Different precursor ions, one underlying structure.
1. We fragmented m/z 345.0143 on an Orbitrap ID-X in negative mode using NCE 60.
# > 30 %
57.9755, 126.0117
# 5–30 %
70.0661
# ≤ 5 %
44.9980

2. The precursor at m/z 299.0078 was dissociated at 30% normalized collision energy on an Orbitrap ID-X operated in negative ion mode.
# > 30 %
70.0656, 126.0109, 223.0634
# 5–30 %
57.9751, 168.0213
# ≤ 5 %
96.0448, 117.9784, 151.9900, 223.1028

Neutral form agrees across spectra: 300.0161 from 345.0143 as [M+HCOO]-, 300.0151 from 299.0078 as [M-H]-.
Q: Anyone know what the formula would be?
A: C12H13ClN2OS2
Q: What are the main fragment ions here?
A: from the [M+HCOO]- precursor, 126.0117 C6H5ClN-; 57.9755 CNS-
Q: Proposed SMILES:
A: O=C(CCSC1=NCCS1)Nc1ccc(Cl)cc1
